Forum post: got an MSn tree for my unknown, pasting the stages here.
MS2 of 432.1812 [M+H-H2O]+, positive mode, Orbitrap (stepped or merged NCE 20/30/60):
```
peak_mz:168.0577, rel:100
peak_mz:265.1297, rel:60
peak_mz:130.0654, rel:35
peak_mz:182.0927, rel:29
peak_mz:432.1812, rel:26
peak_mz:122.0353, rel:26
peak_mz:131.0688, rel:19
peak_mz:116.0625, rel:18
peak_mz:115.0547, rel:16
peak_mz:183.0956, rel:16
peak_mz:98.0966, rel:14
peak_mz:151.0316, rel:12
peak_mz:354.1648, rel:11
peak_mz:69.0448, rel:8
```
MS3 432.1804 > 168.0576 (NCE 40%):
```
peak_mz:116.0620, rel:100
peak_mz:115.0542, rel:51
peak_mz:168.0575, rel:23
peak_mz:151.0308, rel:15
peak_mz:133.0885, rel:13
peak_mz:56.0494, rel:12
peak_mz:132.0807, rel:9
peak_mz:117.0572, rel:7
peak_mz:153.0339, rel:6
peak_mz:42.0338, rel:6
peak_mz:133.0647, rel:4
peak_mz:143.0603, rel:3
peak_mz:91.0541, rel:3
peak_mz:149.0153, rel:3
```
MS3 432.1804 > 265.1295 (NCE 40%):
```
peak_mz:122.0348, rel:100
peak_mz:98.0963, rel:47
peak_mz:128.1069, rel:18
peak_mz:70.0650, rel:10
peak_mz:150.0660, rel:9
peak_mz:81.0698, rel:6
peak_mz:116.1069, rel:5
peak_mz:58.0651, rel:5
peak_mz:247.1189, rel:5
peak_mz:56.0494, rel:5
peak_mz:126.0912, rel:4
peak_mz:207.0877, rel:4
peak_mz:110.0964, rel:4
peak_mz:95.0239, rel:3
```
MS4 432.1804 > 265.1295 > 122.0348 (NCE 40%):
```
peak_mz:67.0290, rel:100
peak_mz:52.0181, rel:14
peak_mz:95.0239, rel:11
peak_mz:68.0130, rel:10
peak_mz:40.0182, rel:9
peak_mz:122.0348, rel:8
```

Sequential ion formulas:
C21H27ClN5O3+ -(C12H16N4O3)-> C9H11ClN+
C21H27ClN5O3+ -(C9H10ClN)-> C12H17N4O3+ -(C7H13NO2)-> C5H4N3O+
1. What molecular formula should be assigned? C21H28ClN5O4
2. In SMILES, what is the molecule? CC1CN(C(=O)Cn2cc(NC(=O)NCC(C)(O)c3cccc(Cl)c3)cn2)CC(C)O1
